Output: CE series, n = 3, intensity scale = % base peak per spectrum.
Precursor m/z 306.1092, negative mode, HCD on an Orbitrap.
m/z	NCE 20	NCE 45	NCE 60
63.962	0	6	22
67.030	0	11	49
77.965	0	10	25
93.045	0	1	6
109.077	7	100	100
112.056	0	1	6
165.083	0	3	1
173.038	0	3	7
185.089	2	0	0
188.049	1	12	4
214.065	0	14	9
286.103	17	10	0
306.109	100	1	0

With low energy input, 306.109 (C12H18F2N3O2S-) is the prominent product ion; with high energy input, 109.077 (C6H9N2-) is.
Question: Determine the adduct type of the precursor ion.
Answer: [M-H]-
Question: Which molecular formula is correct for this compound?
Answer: C12H19F2N3O2S
Question: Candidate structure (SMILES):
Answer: CC(C)n1cc(S(=O)(=O)NC2CCC(F)(F)CC2)cn1
